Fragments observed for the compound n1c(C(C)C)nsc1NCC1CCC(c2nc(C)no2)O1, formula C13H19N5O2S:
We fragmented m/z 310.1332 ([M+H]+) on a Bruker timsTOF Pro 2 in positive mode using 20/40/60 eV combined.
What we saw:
peak(80.049, 2) = C5H6N+
peak(83.049, 3) = C5H7O+
peak(86.006, 4)
peak(102.037, 10)
peak(111.056, 4) = C5H7N2O+
peak(113.017, 9) = C4H5N2S+
peak(130.033, 3)
peak(139.033, 3) = C6H7N2S+
peak(144.059, 8) = C5H10N3S+
peak(156.059, 3) = C6H10N3S+
peak(157.043, 8)
peak(167.082, 5) = C8H11N2O2+
peak(182.075, 10) = C8H12N3S+
peak(208.091, 6) = C10H14N3S+
peak(226.102, 12) = C10H16N3OS+
peak(310.134, 100) = C13H20N5O2S+
